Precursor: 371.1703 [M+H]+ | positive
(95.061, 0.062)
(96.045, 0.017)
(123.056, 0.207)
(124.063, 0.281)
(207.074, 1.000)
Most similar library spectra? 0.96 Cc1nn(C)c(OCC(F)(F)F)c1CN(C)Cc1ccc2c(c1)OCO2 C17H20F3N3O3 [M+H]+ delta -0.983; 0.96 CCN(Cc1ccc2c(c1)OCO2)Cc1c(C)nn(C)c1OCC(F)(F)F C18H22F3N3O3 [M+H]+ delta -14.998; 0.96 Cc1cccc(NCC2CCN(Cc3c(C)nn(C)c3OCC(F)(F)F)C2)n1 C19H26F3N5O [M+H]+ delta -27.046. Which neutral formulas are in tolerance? C13H23N8O3P (-0.1 ppm), C12H27N4O7P (+3.5 ppm), C17H21F3N4O2 (+3.7 ppm), C11H24ClFN8O3 (-3.7 ppm), C16H25F3O6 (+7.3 ppm); 77 CHNOPSFCl formulas within 10 ppm. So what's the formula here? C17H21F3N4O2. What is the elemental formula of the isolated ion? C17H22F3N4O2+. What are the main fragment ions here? 207.074 C8H10F3N2O+; 124.063 C6H8N2O+; 123.056 C6H7N2O+; 95.061 C5H7N2+. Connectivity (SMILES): Cc1nn(C)c(OCC(F)(F)F)c1CN1CCC(Oc2cccnc2)C1. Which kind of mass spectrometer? Bruker timsTOF Pro 2. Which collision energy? 20/40/60 eV combined. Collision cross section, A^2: 181.3.
